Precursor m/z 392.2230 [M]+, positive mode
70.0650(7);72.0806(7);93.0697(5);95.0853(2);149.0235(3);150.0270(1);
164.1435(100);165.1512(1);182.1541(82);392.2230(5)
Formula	C25H30NO3+
Class	Diphenylmethanes
Groups	ester; alcohol; quaternary ammonium; benzene ring; piperidine; pyrrolidine
Name	Trospium
Smiles	O=C(OC1CC2CCC(C1)[N+]21CCCC1)C(O)(c1ccccc1)c1ccccc1
Instrument	Orbitrap ID-X
Collision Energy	NCE 45
